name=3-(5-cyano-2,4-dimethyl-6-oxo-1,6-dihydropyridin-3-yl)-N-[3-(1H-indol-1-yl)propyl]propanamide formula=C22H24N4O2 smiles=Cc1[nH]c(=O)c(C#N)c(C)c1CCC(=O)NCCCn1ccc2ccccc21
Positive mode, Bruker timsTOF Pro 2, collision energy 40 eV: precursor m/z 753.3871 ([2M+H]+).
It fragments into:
260.1431 : 9%
377.1979 : 100%
